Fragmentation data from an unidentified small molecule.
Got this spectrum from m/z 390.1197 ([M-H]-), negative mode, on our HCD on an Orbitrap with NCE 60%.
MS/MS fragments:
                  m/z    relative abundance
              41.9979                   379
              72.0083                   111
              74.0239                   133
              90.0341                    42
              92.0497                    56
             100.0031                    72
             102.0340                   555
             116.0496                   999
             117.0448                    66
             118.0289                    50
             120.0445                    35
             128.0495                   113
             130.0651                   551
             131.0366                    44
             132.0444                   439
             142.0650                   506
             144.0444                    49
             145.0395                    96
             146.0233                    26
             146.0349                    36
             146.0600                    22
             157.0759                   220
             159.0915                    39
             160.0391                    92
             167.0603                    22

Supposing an [M-H]- ion, M works out to 390.1197 + 1.0073 = 391.1270 Da.
For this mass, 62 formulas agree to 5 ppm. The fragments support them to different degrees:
C14H18N9O3P -0.1 ppm, 100%
C15H17F4N5O3 +0.6 ppm, 100%
C20H17N5O4 -2.8 ppm, 100%
Coverage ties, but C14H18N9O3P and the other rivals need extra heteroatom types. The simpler C20H17N5O4 is right (-2.8 ppm; RDBE 15).
Working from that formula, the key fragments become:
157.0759 C10H9N2-, loss of C10H7N3O4
142.0650 C10H8N-, loss of C10H8N4O4
130.0651 C9H8N-, loss of C11H8N4O4
128.0495 C9H6N-, loss of C11H10N4O4
116.0496 C8H6N-, loss of C12H10N4O4
74.0239 C2H4NO2-, loss of C18H12N4O2; glycinate
41.9979 CNO-, loss of C19H16N4O3; cyanate
Which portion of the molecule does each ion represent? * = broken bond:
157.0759 *NC(*)Cc1c[nH]c2ccccc12
142.0650 *C(*)Cc1c[nH]c2ccccc12
130.0651 *Cc1c[nH]c2ccccc12
128.0495 *Cc1c[nH]c2ccccc12
Pretty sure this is O=C(Cn1nnc2ccccc2c1=O)NC(Cc1c[nH]c2ccccc12)C(=O)O - formula checks out as C20H17N5O4.
